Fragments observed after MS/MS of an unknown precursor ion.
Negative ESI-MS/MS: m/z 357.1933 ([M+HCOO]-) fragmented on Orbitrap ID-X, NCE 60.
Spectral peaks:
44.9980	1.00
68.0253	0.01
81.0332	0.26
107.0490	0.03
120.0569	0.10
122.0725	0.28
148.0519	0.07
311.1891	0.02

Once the [M+HCOO]- adduct is accounted for, M = 357.1933 - 44.9982 = 312.1951 Da.
Mass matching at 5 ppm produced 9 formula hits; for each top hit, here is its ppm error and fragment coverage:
C18H24N4O +0.3 ppm, 100%
C10H26ClFN8 -0.6 ppm, 59%
C8H22F2N10O +1.6 ppm, 74%
C15H25FN4O2 -3.4 ppm, 100%
C13H24F4N4 +4.4 ppm, 72%
Coverage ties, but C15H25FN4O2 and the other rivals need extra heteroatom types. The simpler C18H24N4O is right (+0.3 ppm; RDBE 9).
With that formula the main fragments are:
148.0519 C7H6N3O-, loss of C12H19NO2
122.0725 C6H8N3-, loss of C13H17NO3
120.0569 C6H6N3-, loss of C13H19NO3
107.0490 C5H5N3-, loss of C14H20NO3
81.0332 C3H3N3-, loss of C16H22NO3
These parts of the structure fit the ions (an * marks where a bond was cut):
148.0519 *C(=O)C1CCn2ncnc2C1
122.0725 *C1CCn2ncnc2C1
120.0569 *C1CCn2ncnc2C1
107.0490 *CCn1ncnc1C*
Pretty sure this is CC(C)CC(NC(=O)C1CCn2ncnc2C1)c1ccccc1 - formula checks out as C18H24N4O.
